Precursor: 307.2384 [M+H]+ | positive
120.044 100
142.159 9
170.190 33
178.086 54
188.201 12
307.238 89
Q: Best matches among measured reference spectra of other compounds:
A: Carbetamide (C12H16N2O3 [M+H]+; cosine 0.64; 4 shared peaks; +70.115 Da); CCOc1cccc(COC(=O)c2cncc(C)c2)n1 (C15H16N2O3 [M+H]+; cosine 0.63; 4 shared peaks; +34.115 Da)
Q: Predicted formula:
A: C18H30N2O2
Q: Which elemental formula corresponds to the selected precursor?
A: C18H31N2O2+
Q: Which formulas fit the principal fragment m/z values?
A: 178.086 C10H12NO2+, 170.190 C11H24N+, 120.044 C7H6NO+
Q: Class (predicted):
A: Benzoic acids and derivatives
Q: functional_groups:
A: ester; tertiary amine; aniline nitrogen; benzene ring
Q: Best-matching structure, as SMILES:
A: CCCCN(CCCC)CCCOC(=O)c1ccc(N)cc1
Q: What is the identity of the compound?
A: butacaine
Q: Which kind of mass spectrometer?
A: Orbitrap ID-X
Q: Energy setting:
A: NCE 20%
